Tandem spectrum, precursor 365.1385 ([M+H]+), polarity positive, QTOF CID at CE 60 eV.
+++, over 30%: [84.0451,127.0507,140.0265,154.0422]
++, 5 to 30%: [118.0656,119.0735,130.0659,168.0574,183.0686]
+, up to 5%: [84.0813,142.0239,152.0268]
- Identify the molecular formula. C17H21ClN4O3
- What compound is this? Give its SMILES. O=C1CCN(CC(=O)N2CCCN(c3ccccc3Cl)CC2)C(=O)N1
- What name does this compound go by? 1-{2-[4-(2-chlorophenyl)-1,4-diazepan-1-yl]-2-oxoethyl}-1,3-diazinane-2,4-dione
